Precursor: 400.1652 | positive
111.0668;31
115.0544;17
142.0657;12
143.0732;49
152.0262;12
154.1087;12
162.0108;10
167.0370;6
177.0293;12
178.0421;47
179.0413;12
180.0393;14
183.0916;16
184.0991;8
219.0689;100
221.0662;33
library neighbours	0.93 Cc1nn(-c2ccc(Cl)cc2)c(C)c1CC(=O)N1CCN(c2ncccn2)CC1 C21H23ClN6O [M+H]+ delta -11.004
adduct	[M+H]+
neutral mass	399.1574
formula	C19H22ClN7O
fragments	219.0689 C12H12ClN2+; 184.0991 C12H12N2+; 183.0916 C12H11N2+; 154.1087 C6H12N5+; 111.0668 C4H7N4+
smiles	Cc1nn(-c2ccc(Cl)cc2)c(C)c1CC(=O)N1CCN(c2nc[nH]n2)CC1
name	2-[1-(4-chlorophenyl)-3,5-dimethyl-1H-pyrazol-4-yl]-1-[4-(1H-1,2,4-triazol-3-yl)piperazin-1-yl]ethan-1-one
instrument	Bruker timsTOF Pro 2
collision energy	60 eV
ccs	206.5
